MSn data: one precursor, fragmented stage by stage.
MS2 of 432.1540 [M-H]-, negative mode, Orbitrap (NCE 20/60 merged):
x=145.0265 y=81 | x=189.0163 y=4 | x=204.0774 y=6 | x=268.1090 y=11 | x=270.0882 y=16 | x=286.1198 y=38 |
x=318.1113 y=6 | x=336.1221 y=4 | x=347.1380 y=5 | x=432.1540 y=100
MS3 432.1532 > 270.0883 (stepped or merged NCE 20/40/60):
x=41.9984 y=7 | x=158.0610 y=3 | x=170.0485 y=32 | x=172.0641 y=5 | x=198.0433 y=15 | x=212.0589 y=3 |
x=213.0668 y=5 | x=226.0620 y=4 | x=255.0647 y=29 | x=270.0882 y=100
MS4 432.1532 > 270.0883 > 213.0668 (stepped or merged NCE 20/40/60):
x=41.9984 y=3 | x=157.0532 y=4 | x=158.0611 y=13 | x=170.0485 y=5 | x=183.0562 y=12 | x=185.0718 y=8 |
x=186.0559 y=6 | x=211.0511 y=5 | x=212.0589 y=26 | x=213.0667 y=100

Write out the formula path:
C22H21F3N3O3- -(C8H9F3)-> C14H12N3O3- -(C2H3NO)-> C12H9N2O2-
1. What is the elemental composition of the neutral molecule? C22H22F3N3O3
2. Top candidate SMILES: Cn1c2c(c(=O)n(C)c1=O)C(c1ccc(C(F)(F)F)cc1)C1=C(CC(C)(C)CC1=O)N2
